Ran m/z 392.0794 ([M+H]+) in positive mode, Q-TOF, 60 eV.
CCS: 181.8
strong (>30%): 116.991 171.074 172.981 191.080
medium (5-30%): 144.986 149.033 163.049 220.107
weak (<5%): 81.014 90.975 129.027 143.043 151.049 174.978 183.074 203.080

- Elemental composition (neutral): C16H14ClF4N3O2
- Top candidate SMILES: Fc1cc(Cl)c(O)c(C(=O)N2CCCC(c3ncc(C(F)(F)F)[nH]3)C2)c1
